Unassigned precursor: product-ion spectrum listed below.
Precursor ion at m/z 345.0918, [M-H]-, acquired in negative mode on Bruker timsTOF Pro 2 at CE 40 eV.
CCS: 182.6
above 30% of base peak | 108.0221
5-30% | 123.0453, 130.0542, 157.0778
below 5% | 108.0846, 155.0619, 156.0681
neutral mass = 346.0987
precursor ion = C17H17N2O4S-
fragments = 130.0542 C8H6N2-; 123.0453 C7H7O2-; 108.0221 C6H4O2-
formula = C17H18N2O4S
rdbe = 10
groups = methoxy, aniline nitrogen, nitrile, sulfonamide, benzene ring
smiles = COc1ccc(OCCS(=O)(=O)Nc2ccc(CC#N)cc2)cc1
